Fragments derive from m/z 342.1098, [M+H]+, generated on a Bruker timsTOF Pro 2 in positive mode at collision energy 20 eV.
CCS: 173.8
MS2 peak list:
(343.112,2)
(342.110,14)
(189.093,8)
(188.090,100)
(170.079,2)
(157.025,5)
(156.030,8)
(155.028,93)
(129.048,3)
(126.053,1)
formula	C12H18F3N3O3S
groups	alcohol, urea, thiazole, trifluoromethyl
smiles	OCC(O)CN(CCC(F)(F)F)C(=O)Nc1nc(C)c(C)s1
name	3-[(2S)-2,3-dihydroxypropyl]-1-(4,5-dimethyl-1,3-thiazol-2-yl)-3-(3,3,3-trifluoropropyl)urea
